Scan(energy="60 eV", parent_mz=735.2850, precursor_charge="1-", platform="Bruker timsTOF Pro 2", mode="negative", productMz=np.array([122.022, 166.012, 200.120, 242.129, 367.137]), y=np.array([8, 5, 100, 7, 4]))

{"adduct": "[2M-H]-", "formula": "C17H19F3N4O2", "groups": "amide; benzene ring; piperidine; imidazole; trifluoromethyl", "smiles": "O=C(CC(=O)N1CCC(c2nc3ccccc3[nH]2)CC1)NCC(F)(F)F"}
